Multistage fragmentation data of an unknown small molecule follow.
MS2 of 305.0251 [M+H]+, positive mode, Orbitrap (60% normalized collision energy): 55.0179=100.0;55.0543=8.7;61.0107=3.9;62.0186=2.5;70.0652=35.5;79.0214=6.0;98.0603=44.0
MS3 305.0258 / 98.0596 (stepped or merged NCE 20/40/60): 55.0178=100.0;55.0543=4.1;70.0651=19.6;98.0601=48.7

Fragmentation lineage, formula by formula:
C12H12Cl2FN2O2+, minus C7H4Cl2FNO gives C5H8NO+
{"formula": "C12H11Cl2FN2O2", "smiles": "O=C1CCCC(C(=O)Nc2cc(Cl)c(F)c(Cl)c2)N1"}
